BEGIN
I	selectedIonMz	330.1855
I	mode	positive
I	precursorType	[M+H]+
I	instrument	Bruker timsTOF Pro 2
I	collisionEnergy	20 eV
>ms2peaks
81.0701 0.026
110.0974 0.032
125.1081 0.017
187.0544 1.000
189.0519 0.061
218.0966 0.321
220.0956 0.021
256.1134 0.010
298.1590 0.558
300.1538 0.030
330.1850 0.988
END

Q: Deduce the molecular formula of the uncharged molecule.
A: C15H27N3O3S
Q: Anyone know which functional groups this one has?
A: methoxy; sulfonamide; pyrazole
Q: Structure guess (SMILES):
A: O=S(=O)(c1c(C)nn(CC)c1C)N(C)C1CCC(OC)CC1
